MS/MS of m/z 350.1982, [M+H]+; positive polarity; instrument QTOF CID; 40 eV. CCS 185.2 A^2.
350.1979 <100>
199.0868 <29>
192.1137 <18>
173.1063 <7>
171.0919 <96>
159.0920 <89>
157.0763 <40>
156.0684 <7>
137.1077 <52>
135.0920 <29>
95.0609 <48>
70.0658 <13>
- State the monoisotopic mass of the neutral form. 349.1903
- Molecular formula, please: C20H23N5O
- Main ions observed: 199.0868 C12H11N2O+, 192.1137 C10H14N3O+, 171.0919 C11H11N2+, 159.0920 C10H11N2+, 157.0763 C10H9N2+, 137.1077 C8H13N2+, 135.0920 C8H11N2+, 95.0609 C5H7N2+
- Detected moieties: amide; benzene ring; pyrrolidine; imidazole; pyrazole
- Output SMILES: Cn1cc(C2CCCN2C(=O)Cn2c(C3CC3)nc3ccccc32)cn1
